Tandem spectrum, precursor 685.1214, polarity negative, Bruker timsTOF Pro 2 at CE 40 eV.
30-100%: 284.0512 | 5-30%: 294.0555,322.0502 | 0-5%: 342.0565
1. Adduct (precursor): [2M-H]-
2. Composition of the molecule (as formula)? C13H14FN3O5S
3. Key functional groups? carboxylic acid, sulfonamide, benzene ring, pyrazole, aryl fluoride
4. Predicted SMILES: Cn1nccc1CNS(=O)(=O)c1ccc(OCC(=O)O)c(F)c1
5. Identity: 2-(2-fluoro-4-{[(1-methyl-1H-pyrazol-5-yl)methyl]sulfamoyl}phenoxy)acetic acid
